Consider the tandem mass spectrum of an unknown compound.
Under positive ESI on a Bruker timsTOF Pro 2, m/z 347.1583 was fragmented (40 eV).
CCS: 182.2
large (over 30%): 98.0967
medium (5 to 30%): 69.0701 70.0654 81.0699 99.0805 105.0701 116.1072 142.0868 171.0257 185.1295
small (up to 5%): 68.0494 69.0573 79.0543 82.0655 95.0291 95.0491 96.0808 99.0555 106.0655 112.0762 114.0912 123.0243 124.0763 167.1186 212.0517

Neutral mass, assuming [M+H]+: 347.1583 - 1.0073 = 346.1510 Da.
Searched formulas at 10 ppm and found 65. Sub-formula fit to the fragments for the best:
C16H21F3N2O3 +1.7 ppm, 99%
C14H18N8O3 +2.4 ppm, 99%
C16H24F2N2O2S -4.7 ppm, 99%
C19H20F2N2O2 +5.0 ppm, 100%
C16H21F3N2O3 or C19H20F2N2O2? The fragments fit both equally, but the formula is C16H21F3N2O3 (+1.7 ppm, RDBE 6).
Which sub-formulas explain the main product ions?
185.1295 C9H17N2O2+, loss of C7H5F3O
142.0868 C7H12NO2+, loss of C9H10F3NO
116.1072 C6H14NO+, loss of C10H8F3NO2
99.0805 C6H11O+, loss of C10H11F3N2O2
98.0967 C6H12N+, loss of C10H10F3NO3
81.0699 C6H9+, loss of C10H13F3N2O3
69.0701 C5H9+, loss of C11H13F3N2O3
Proposed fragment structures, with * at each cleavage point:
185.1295 *CCNC(=O)N1CCC(C(C)O)C1
142.0868 *C(=O)N1CCC(C(C)O)C1
116.1072 *N1CCC(C(C)O)C1
99.0805 *CCC(C*)C(C)O
We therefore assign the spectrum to CC(O)C1CCN(C(=O)NCCOc2cccc(C(F)(F)F)c2)C1, a compound of formula C16H21F3N2O3.
